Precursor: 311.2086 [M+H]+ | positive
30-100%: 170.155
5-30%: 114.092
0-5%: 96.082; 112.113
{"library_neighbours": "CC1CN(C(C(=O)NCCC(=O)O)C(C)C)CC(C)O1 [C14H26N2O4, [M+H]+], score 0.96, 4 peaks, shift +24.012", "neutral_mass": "310.2005", "candidate_formulas": "C15H26N4O3 (+2.7 ppm), C13H28F2N4S (+3.4 ppm), C13H23FN8 (-5.3 ppm); 13 CHNOPSFCl formulas within 10 ppm", "formula": "C15H26N4O3", "smiles": "CC1CN(C(C(=O)N(C)Cc2ncon2)C(C)C)CC(C)O1", "name": "2-(2,6-dimethylmorpholin-4-yl)-N,3-dimethyl-N-[(1,2,4-oxadiazol-3-yl)methyl]butanamide", "instrument": "Bruker timsTOF Pro 2", "collision_energy": "40 eV", "ccs": "172.3"}
